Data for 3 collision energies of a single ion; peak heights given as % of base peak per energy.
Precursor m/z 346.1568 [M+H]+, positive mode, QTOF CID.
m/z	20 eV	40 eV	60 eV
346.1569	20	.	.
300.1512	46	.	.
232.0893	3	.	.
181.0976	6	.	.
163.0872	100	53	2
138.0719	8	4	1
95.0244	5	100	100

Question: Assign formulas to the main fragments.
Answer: 300.1512 C17H19FN3O+, 95.0244 C4H3N2O+
Question: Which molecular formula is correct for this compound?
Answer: C18H20FN3O3
Question: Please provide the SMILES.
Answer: O=C(NC(Cc1ccc(F)cc1)C(=O)O)c1ccn(C2CCCC2)n1
